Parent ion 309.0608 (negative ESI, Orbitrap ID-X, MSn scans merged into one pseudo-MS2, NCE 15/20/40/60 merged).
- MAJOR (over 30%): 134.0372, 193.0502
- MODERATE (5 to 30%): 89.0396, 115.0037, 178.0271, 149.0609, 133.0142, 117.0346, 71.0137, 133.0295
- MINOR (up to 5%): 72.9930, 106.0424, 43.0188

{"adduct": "[M-H]-", "formula": "C14H14O8", "groups": "carboxylic acid, ester, phenol, methoxy, benzene ring", "smiles": "COc1cc(C=CC(=O)OC(CC(=O)O)C(=O)O)ccc1O", "name": "feruloyl malate", "main_genus": "Vicia"}
